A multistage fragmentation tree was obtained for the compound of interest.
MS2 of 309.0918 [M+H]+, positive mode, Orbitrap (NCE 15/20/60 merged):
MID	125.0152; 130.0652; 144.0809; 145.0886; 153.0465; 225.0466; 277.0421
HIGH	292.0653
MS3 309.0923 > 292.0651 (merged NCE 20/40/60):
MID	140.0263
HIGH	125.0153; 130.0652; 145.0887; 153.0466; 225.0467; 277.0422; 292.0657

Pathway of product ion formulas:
C16H19Cl2N2+ -(H3N)-> C16H16Cl2N+
formula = C16H18Cl2N2
smiles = CC(N)(c1ccc(Cl)cc1)C(C)(N)c1ccc(Cl)cc1
